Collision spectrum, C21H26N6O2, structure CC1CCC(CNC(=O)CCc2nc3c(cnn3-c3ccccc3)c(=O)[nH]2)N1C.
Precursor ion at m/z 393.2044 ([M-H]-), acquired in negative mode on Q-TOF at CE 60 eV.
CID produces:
65.999:4 117.046:4 141.046:83 209.046:3[C11H5N4O-] 210.054:3 225.078:3[C12H9N4O-] 237.078:100[C13H9N4O-] 239.094:3[C13H11N4O-] 265.073:10[C14H9N4O2-]
